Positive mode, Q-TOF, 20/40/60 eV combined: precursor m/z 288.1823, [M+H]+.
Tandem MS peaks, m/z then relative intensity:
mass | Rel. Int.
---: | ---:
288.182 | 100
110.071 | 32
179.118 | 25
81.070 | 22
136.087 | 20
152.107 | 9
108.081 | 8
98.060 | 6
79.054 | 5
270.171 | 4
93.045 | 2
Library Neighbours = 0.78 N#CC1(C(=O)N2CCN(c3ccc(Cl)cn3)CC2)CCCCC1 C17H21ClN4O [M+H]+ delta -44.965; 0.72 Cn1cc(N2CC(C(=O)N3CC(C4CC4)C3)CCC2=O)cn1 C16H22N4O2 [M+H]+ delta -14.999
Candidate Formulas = C15H21N5O (+1.4 ppm), C15H29NS2 (+3.1 ppm), C10H21F4N5 (+6.0 ppm), C14H25NO5 (+6.1 ppm), C9H23F2N5O3 (-6.5 ppm); 9 CHNOPSFCl formulas within 10 ppm
Formula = C15H21N5O
Precursor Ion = C15H22N5O+
Smiles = Cc1ccc(NCCNC(=O)C2(C#N)CCCCC2)nn1
